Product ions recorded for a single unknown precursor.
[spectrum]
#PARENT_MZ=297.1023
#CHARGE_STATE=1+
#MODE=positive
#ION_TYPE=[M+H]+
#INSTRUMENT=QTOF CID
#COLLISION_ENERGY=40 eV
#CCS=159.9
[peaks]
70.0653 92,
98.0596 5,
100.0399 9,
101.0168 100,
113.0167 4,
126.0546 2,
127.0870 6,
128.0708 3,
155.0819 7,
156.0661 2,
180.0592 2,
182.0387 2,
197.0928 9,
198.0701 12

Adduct [M+H]+ -> M = 297.1023 - 1.0073 = 296.0950 Da
Taking C12H16N4O3S from the 42 candidates at 10 ppm (+2.4 ppm error, RDBE 7).
Fragment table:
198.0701 C8H12N3OS+, loss of C4H5NO2
197.0928 C9H13N2O3+, loss of C3H4N2S
101.0168 C3H5N2S+, loss of C9H12N2O3
100.0399 C4H6NO2+, loss of C8H11N3OS
70.0653 C4H8N+, loss of C8H9N3O3S; pyrrolinium (proline/pyrrolidine immonium)
Fragment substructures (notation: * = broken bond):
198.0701 *N1CCCC1C(=O)Nc1nccs1
197.0928 *C(=O)C1CCCN1C(=O)CNC(C)=O
101.0168 *Nc1nccs1
100.0399 *C(=O)CNC(C)=O
Compound: 1-(2-acetamidoacetyl)-N-(1,3-thiazol-2-yl)pyrrolidine-2-carboxamide. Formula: C12H16N4O3S. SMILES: CC(=O)NCC(=O)N1CCCC1C(=O)Nc1nccs1.
